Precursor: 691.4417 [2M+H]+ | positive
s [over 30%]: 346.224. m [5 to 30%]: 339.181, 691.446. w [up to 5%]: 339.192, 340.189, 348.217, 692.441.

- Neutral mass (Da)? 345.2165
- Candidate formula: C18H27N5O2
- Which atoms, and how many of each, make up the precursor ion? C36H55N10O4+
- Instrument: Bruker timsTOF Pro 2
- Which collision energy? 20 eV
- Collision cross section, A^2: 258.0
